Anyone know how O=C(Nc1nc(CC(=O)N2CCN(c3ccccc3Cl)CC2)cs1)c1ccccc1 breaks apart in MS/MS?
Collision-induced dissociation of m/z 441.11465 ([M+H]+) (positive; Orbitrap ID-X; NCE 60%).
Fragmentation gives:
strong (>30%): 105.03305 [C7H5O+]
medium (5-30%): 154.04132 [C8H9ClN+] 197.08371 [C10H14ClN2+] 95.04874 [C6H7O+] 77.03818 [C6H5+]
weak (<5%): 119.07257 [C8H9N+] 217.04283 [C11H9N2OS+] 195.06801 [C10H12ClN2+]
